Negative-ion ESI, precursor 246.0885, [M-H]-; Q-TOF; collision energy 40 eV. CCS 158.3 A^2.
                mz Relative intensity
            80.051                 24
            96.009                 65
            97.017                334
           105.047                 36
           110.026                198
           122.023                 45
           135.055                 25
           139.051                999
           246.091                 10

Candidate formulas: C12H13N3O3 (+0.3 ppm), C9H17ClF3NO (+2.8 ppm), C8H17F3NO2P (+3.5 ppm), C9H14FN3O4 (-4.3 ppm); 13 CHNOPSFCl formulas within 10 ppm. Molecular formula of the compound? C12H13N3O3. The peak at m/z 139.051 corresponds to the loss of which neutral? C6H5NO. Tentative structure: Cc1[nH]ccc1C(=O)N1CC2C(=O)NC(=O)C2C1.
